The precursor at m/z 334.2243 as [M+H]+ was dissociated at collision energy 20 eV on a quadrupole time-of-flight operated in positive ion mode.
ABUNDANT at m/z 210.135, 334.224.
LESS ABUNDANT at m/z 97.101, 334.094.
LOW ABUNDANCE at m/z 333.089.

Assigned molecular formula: C17H27N5O2
Key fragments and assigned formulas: 210.135 C9H16N5O+, 97.101 C7H13+
What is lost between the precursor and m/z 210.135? C8H12O
Structure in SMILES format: C(=O)(NC)c1nc(C2CCN(C(=O)C3CCCC3CC)CC2)n[nH]1
